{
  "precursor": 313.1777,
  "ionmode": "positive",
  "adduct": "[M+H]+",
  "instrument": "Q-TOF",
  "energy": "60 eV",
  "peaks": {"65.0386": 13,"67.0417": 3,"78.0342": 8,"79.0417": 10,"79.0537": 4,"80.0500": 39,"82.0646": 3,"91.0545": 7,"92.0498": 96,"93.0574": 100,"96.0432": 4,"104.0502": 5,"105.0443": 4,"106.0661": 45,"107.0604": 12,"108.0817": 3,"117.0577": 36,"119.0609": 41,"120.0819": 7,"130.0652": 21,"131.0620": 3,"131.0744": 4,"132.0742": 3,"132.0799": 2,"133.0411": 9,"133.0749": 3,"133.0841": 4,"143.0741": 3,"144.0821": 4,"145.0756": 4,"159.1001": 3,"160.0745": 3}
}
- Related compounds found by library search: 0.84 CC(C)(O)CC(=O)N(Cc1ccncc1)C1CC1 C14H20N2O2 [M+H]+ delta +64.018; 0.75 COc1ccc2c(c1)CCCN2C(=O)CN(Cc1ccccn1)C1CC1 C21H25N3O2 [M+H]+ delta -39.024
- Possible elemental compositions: C14H29ClO5 (+0.2 ppm), C13H29FN2OS2 (-0.4 ppm), C16H20N6O (+1.8 ppm), C15H27F3OS (-9.8 ppm); 31 CHNOPSFCl formulas within 10 ppm
- Formula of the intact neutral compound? C16H20N6O
- Common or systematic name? N-cyclopropyl-N-[(pyridin-4-yl)methyl]-5H,6H,7H,8H,9H-[1,2,3,4]tetrazolo[1,5-a]azepine-7-carboxamide
- Compound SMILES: O=C(C1CCc2nnnn2CC1)N(Cc1ccncc1)C1CC1
